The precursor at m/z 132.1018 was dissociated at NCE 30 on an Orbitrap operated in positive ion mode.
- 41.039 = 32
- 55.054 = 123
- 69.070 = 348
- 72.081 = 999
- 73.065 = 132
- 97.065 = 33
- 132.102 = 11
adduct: [M+H]+
formula: C6H13NO2
smiles: CC(C)C(N)CC(=O)O
